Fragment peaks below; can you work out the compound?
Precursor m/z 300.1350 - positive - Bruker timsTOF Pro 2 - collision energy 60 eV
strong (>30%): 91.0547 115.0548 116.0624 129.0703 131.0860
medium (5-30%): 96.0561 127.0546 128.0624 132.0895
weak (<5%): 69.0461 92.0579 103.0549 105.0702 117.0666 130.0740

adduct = [M+H]+
formula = C16H17N3O3
smiles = C(=O)(O)Cn1cc(NC(=O)Cc2ccc3c(c2)CCC3)cn1
